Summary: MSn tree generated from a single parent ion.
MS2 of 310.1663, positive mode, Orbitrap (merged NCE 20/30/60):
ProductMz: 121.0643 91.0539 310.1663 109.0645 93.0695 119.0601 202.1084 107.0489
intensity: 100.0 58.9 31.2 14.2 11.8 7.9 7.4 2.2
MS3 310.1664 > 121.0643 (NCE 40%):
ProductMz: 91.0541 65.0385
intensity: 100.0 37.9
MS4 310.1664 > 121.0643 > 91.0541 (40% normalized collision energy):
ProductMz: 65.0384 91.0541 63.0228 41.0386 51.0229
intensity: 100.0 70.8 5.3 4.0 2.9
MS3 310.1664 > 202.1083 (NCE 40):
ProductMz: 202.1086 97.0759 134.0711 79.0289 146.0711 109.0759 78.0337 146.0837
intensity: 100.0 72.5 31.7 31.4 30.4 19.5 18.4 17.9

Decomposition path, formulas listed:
C17H20N5O+ -(C9H11N5)-> C8H9O+ -(CH2O)-> C7H7+
C17H20N5O+ -(C7H8O)-> C10H12N5+
1. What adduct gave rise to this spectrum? [M+H]+
2. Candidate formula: C17H19N5O
3. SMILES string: c1c(NCc2ccccc2OC)ncnc1-n1nc(C)cc1C
4. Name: 6-(3,5-dimethyl-1H-pyrazol-1-yl)-N-[(2-methoxyphenyl)methyl]pyrimidin-4-amine
